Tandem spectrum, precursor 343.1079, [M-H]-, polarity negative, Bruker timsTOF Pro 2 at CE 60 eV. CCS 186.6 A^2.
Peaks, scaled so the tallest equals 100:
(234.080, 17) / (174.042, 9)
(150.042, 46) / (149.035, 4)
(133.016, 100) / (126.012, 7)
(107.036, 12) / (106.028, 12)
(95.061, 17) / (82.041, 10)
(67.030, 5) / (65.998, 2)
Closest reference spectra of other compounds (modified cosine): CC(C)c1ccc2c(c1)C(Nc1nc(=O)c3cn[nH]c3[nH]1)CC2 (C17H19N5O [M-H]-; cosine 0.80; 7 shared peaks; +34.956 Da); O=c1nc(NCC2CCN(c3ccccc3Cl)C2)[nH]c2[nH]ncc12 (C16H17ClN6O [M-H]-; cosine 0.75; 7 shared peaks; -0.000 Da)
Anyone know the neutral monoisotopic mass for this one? 344.1152
Top-ranked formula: C16H17ClN6O
Proposed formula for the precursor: C16H16ClN6O-
Key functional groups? aniline nitrogen, benzene ring, piperidine, pyrazole, pyrimidine, aryl chloride
Compound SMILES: C1(Nc2nc(=O)c3cn[nH]c3[nH]2)CCN(c2ccc(Cl)cc2)CC1
